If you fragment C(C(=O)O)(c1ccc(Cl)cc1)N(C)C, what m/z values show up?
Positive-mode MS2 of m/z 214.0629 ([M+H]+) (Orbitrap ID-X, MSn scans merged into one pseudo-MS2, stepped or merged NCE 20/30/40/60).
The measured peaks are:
peakList <- data.frame(mz = c(46.0649, 51.0229, 53.0385, 77.0384, 78.0463, 95.0490, 113.0151, 141.0100, 168.0574, 169.0050, 214.0620),
  intensity = c(13, 78, 6, 97, 11, 84, 63, 100, 20, 74, 15))
